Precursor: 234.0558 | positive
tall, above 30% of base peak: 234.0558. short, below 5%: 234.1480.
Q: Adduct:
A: [M+H]+
Q: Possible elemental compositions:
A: C8H7N7S (+0.7 ppm), C12H8FNO3 (-1.3 ppm), C7H8F5NO2 (+4.3 ppm); 9 CHNOPSFCl formulas within 5 ppm
Q: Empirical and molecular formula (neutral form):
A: C12H8FNO3
Q: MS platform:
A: Orbitrap ID-X
Q: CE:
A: NCE 20
